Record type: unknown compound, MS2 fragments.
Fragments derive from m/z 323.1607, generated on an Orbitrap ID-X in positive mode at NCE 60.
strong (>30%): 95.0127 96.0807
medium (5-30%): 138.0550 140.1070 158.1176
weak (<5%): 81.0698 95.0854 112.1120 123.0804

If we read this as [M+H]+, the neutral should be 323.1607 - 1.0073 = 322.1534 Da.
Of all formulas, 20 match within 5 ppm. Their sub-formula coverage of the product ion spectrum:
C9H22N8O3S -0.4 ppm, 100%
C16H22N2O5 +1.7 ppm, 100%
C10H23N6O4P +4.9 ppm, 100%
Candidate C16H22N2O5 preferred (+1.7 ppm, RDBE 7); candidates such as C9H22N8O3S achieve the same coverage only with more heteroatom kinds.
Subformula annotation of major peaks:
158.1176 C8H16NO2+, loss of C8H7NO3
140.1070 C8H14NO+, loss of C8H9NO4
138.0550 C7H8NO2+, loss of C9H15NO3
96.0807 C6H10N+, loss of C10H13NO5
95.0127 C5H3O2+, loss of C11H20N2O3
The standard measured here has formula C16H22N2O5 and structure CC(NC(=O)c1ccco1)C(=O)N1CCCC(CCC(=O)O)C1.
